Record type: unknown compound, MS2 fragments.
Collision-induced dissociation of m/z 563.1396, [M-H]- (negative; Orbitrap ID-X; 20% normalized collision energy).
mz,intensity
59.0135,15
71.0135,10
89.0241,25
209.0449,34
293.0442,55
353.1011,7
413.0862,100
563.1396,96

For [M-H]- the neutral molecule weighs 563.1396 + 1.0073 = 564.1469.
Mass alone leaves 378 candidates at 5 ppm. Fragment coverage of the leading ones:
C31H30ClO6P 0.0 ppm, 100%
C25H23F3N4O8 +0.1 ppm, 100%
C26H28O14 -1.8 ppm, 100%
Rather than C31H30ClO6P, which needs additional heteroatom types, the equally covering C26H28O14 is selected (-1.8 ppm, RDBE 13).
Observed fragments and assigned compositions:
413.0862 C21H17O9-, loss of C5H10O5
353.1011 C20H17O6-, loss of C6H10O8
293.0442 C17H9O5-, loss of C9H18O9
89.0241 C3H5O3-, loss of C23H22O11
71.0135 C3H3O2-, loss of C23H24O12
59.0135 C2H3O2-, loss of C24H24O12; acetate or sugar cross-ring ion
Fragmentation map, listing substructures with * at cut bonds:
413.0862 *C1C(c2c(O)cc3oc(-c4ccc(O)cc4)cc(=O)c3c2O)OC(CO)C(O)C1O
Answer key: Isovitexin 2''-O-arabinoside (C26H28O14); SMILES O=c1cc(-c2ccc(O)cc2)oc2cc(O)c(C3OC(CO)C(O)C(O)C3OC3OCC(O)C(O)C3O)c(O)c12
Name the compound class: Flavonoid glycosides
